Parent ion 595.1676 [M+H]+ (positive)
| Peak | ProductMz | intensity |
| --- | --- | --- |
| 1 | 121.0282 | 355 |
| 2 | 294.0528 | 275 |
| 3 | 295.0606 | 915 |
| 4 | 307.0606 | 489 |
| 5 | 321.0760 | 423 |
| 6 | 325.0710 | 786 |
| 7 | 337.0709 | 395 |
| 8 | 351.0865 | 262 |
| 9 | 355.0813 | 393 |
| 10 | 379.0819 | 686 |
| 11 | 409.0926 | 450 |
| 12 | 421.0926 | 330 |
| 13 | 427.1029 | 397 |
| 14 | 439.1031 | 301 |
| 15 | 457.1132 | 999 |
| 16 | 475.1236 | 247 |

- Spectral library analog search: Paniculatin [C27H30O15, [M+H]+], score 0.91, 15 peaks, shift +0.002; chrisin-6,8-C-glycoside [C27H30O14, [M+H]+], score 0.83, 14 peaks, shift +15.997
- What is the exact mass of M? 594.1585
- Formulas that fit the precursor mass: C18H28Cl2F4N10O4 (-0.8 ppm), C29H22N8O7 (-1.4 ppm), C21H35Cl2F6N2O4P (-2.1 ppm), C27H30O15 (+3.1 ppm), C27H32F5O5PS (-4.2 ppm); 447 CHNOPSFCl formulas within 5 ppm
- Identify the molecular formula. C27H30O15
- Determine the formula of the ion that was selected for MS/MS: C27H31O15+
- Fragmentation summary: 457.1132 C23H21O10+; 379.0819 C21H15O7+; 325.0710 C18H13O6+; 307.0606 C18H11O5+; 295.0606 C17H11O5+
- Likely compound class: Phenylpropanoids and polyketides > Flavonoids > Flavonoid glycosides
- How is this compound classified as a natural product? Shikimates and Phenylpropanoids; Flavonoids
- Annotated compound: Vicenin 2
- Elucidated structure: O=c1cc(-c2ccc(O)cc2)oc2c(C3OC(CO)C(O)C(O)C3O)c(O)c(C3OC(CO)C(O)C(O)C3O)c(O)c12
- Reported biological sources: Passiflora incarnata, Citrus reticulata, among others
- MS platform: Orbitrap ID-X
- Energy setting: stepped or merged NCE 20/30/60
